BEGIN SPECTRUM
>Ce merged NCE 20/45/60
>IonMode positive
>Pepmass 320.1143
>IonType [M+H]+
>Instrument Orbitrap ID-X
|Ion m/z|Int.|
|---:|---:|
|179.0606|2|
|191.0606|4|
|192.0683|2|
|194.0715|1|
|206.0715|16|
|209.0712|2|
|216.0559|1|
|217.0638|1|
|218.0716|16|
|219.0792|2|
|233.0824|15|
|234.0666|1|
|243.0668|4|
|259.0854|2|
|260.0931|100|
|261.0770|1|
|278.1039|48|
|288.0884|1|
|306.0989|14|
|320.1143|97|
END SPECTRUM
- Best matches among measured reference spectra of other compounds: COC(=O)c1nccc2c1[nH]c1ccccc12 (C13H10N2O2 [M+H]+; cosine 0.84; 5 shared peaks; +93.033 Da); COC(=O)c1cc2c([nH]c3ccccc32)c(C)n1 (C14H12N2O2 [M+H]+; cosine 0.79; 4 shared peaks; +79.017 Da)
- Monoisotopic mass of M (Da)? 319.1069
- Formulas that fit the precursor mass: C17H13N5O2 (+0.3 ppm), C9H23ClFN5S2 (+0.9 ppm), C13H18FNO7 (+0.9 ppm), C11H19Cl2N7 (-2.7 ppm); 26 CHNOPSFCl formulas within 5 ppm
- Assigned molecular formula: C17H13N5O2
- Which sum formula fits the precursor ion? C17H14N5O2+
- Which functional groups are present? ester, methoxy, benzene ring, pyridine, indole, pyrimidine
- Identify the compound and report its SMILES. COC(=O)c1cc2c([nH]c3ccccc32)c(-c2ccnc(N)n2)n1
